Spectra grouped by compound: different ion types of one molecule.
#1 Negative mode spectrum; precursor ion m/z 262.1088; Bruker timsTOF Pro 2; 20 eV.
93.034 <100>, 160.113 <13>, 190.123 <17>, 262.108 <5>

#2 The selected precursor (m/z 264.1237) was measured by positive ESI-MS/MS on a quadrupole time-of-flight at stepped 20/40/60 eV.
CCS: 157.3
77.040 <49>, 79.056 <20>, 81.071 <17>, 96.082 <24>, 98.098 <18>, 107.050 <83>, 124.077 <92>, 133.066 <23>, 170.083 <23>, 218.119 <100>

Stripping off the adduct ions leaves 263.1161 from 262.1088 as [M-H]-; 263.1164 from 264.1237 as [M+H]+.
What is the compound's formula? C14H17NO4
Determine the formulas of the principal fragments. from the [M+H]+ precursor, 218.119 C13H16NO2+, 124.077 C7H10NO+, 107.050 C7H7O+, 96.082 C6H10N+, 77.040 C6H5+
Write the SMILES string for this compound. O=C(O)C(=O)N1CCCC(COc2ccccc2)C1
